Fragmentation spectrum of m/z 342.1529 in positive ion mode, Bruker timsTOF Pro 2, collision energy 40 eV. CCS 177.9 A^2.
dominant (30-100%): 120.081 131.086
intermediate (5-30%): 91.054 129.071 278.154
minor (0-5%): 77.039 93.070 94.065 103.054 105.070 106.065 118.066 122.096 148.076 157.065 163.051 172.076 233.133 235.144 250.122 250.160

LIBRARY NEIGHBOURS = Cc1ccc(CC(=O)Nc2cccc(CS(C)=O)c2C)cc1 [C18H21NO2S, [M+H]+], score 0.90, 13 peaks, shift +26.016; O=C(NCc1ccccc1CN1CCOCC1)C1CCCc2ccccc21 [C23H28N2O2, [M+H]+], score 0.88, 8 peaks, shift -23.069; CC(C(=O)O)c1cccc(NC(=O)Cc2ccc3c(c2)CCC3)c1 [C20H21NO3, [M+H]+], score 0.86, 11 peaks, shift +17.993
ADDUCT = [M+H]+
FORMULA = C20H23NO2S
FRAGMENTS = 278.154 C19H20NO+; 157.065 C11H9O+; 131.086 C10H11+; 129.071 C10H9+; 122.096 C8H12N+; 120.081 C8H10N+; 103.054 C8H7+; 91.054 C7H7+
SMILES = Cc1c(CS(C)=O)cccc1NC(=O)C1CCCc2ccccc21
